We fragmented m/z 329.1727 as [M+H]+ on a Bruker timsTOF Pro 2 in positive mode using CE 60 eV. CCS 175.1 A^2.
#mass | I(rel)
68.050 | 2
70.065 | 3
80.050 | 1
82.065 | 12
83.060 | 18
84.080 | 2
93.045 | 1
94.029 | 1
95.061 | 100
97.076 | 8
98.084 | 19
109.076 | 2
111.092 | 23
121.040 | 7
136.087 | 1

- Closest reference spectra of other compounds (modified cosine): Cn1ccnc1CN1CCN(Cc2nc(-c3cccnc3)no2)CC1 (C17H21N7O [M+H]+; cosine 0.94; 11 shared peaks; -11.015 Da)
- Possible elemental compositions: C13H29FN2O2S2 (-0.1 ppm), C16H20N6O2 (+2.0 ppm), C11H21ClN10 (+4.6 ppm); 45 CHNOPSFCl formulas within 10 ppm
- Determine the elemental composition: C16H20N6O2
- Formula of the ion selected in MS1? C16H21N6O2+
- Proposed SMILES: Cn1ccnc1CN1CCN(Cc2nc(-c3ccco3)no2)CC1
